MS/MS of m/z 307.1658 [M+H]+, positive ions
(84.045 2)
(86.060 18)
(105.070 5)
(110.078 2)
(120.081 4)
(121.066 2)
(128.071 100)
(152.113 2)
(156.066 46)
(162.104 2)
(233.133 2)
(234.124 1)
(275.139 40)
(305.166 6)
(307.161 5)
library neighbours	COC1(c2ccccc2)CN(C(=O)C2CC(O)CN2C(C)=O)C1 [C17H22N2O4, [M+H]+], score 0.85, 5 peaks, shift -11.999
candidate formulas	C16H28ClFS (+0.3 ppm), C16H22N2O4 (+1.8 ppm), C13H26N2O4S (-9.2 ppm); 25 CHNOPSFCl formulas within 10 ppm
formula	C16H22N2O4
precursor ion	C16H23N2O4+
fragments	275.139 C15H19N2O3+; 156.066 C7H10NO3+; 128.071 C6H10NO2+; 120.081 C8H10N+; 105.070 C8H9+; 86.060 C4H8NO+
rdbe	7
groups	amide, alcohol, methoxy, benzene ring, pyrrolidine
smiles	COCc1ccccc1CNC(=O)C1CC(O)CN1C(C)=O
instrument	Bruker timsTOF Pro 2
collision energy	20 eV
ccs	167.5
